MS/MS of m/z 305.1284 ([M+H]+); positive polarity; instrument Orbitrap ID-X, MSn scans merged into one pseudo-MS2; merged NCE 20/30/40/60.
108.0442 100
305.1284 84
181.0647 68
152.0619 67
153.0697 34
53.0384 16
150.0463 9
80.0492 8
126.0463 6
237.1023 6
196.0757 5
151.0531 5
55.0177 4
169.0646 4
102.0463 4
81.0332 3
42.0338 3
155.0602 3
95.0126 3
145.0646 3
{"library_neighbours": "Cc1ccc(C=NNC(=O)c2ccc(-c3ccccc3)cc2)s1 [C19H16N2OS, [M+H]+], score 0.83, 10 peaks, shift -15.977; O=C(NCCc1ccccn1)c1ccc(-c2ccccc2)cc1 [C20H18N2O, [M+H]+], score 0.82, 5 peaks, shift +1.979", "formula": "C19H16N2O2", "smiles": "CC(=NNC(=O)c1ccc(-c2ccccc2)cc1)c1ccco1"}
